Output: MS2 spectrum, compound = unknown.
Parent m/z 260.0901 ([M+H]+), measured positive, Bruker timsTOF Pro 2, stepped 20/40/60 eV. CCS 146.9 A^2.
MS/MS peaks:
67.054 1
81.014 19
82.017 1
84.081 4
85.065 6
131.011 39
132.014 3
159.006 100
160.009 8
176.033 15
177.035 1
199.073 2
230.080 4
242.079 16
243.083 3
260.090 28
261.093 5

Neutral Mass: 259.0820
Fragments: 242.079 C12H11F3NO+, 159.006 C7H2F3O+, 131.011 C6H2F3+
Neutral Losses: H2O (water) to 242.079
Formula: C12H12F3NO2
Rdbe: 6
Smiles: CC1OCCC1NC(=O)c1c(F)ccc(F)c1F
